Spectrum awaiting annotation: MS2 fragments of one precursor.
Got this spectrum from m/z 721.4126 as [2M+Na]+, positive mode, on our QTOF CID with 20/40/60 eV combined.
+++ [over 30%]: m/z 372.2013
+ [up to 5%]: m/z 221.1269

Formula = C17H27N5O3
Smiles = O=C(NCCCn1cccn1)N1CCC(C(=O)N2CCOCC2)CC1
